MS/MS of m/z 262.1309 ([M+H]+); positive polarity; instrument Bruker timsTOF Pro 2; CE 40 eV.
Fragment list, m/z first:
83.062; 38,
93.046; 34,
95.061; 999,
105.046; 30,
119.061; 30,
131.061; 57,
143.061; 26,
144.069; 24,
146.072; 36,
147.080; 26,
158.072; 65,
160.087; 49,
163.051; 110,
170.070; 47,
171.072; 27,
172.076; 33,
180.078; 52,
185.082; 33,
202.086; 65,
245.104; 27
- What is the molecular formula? C12H15N5O2
- 2D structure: COc1ncc(NCc2ccnn2C)cc1C(N)=O
